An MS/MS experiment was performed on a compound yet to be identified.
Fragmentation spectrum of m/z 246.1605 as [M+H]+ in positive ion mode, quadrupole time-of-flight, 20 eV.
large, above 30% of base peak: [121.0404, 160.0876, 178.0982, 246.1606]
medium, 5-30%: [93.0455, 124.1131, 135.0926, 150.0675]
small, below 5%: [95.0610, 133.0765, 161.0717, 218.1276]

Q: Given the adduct [M+H]+, what is the neutral mass? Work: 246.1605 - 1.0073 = 245.1532 Da.
Entry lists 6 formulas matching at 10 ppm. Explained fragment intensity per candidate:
C14H19N3O +1.7 ppm, 100%
C11H20FN3O2 -3.0 ppm, 10%
C12H24NO2P -5.1 ppm, 67%
C13H24ClNO -5.8 ppm, 50%
C7H16FN9 +8.0 ppm, 72%
C14H19N3O accounts for m/z 121.0404 as C6H5N2O+, something the runner-up C7H16FN9 cannot do.
In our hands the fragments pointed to C14H19N3O: +1.7 ppm, RDBE 7.
Formulas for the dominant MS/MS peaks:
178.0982 C9H12N3O+, loss of C5H8
161.0717 C9H9N2O+, loss of C5H11N
160.0876 C9H10N3+, loss of C5H10O
150.0675 C7H8N3O+, loss of C7H12
124.1131 C8H14N+, loss of C6H6N2O
121.0404 C6H5N2O+, loss of C8H15N
93.0455 C5H5N2+, loss of C9H15NO
Cleaved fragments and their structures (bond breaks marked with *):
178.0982 *N(C(=O)c1cnc(C)cn1)C1CC1
124.1131 *N(C1CCCC1)C1CC1
121.0404 *C(=O)c1cnc(C)cn1
93.0455 *c1cnc(C)cn1
So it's Cc1cnc(C(=O)N(C2CCCC2)C2CC2)cn1, which fits C14H19N3O.
